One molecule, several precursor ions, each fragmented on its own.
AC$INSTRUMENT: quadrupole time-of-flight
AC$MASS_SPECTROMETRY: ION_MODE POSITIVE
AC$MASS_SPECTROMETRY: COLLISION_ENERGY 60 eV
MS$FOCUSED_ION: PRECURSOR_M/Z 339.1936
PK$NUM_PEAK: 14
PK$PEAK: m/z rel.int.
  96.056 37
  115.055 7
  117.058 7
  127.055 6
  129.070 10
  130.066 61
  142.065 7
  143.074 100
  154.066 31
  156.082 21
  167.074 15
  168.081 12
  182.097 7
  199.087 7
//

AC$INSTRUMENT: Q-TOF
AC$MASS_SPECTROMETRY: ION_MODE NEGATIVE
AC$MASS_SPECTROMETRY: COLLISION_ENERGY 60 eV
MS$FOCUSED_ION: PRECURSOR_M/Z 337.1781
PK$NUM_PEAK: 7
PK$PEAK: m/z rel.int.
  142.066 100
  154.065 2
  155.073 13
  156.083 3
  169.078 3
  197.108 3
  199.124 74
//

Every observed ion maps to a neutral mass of 338.1863 from 339.1936 as [M+H]+, 338.1854 from 337.1781 as [M-H]-.
Formula	C18H22N6O
Fragments	from the [M+H]+ precursor, 156.082 C11H10N+, 154.066 C11H8N+, 143.074 C10H9N+, 130.066 C9H8N+, 96.056 C4H6N3+
Smiles	Cn1cnc(CNC(=O)N2CCC(c3c[nH]c4ccccc34)CC2)n1
